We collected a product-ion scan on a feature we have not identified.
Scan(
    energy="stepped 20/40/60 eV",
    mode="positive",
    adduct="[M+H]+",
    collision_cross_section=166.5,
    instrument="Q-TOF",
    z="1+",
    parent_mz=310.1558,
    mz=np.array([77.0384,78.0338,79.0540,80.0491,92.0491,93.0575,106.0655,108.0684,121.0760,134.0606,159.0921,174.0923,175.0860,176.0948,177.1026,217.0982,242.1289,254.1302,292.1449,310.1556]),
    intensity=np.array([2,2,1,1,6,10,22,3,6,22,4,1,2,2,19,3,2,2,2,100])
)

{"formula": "C18H19N3O2", "smiles": "O=C(CCc1cccnc1)Nc1ccc(N2CCCC2=O)cc1", "name": "N-[4-(2-oxopyrrolidin-1-yl)phenyl]-3-(pyridin-3-yl)propanamide"}
